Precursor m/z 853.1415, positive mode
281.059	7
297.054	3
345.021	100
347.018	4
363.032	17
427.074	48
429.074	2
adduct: [2M+H]+
formula: C16H18N4O6S2
precursor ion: C32H37N8O12S4+
fragments: 427.074 C16H19N4O6S2+, 345.021 C12H13N2O6S2+, 281.059 C12H13N2O4S+
rdbe: 10
smiles: COc1cc(OC)c(S(=O)(=O)n2ccc(C)n2)cc1S(=O)(=O)n1ccc(C)n1
instrument: Bruker timsTOF Pro 2
collision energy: 40 eV
ccs: 259.8
